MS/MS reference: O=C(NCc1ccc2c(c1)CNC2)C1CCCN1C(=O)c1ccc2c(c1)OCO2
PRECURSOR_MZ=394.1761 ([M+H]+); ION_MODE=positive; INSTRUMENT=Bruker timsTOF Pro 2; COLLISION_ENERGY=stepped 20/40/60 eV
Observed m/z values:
117.0574(2) C8H7N+
121.0286(9) C7H5O2+
132.0811(4) C9H10N+
149.0237(100) C8H5O3+
218.0816(20) C12H12NO3+
246.0765(36) C13H12NO4+
394.1761(4) C22H24N3O4+
